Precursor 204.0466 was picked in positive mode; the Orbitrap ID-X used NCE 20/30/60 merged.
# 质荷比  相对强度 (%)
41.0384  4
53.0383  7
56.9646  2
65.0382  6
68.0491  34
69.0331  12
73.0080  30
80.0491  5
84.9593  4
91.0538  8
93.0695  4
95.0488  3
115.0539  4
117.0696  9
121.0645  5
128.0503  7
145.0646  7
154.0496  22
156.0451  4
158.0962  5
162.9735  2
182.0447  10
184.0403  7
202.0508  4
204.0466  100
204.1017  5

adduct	[M+H]+
neutral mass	203.0394
formula	C8H7F2NO3
fragments	184.0403 C8H7FNO3+; 154.0496 C7H8NO3+; 128.0503 C6H7FNO+; 80.0491 C5H6N+; 41.0384 C3H5+
neutral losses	FH (hydrogen fluoride) to 184.0403
smiles	O=C(O)c1oc(C2CC2)nc1C(F)F
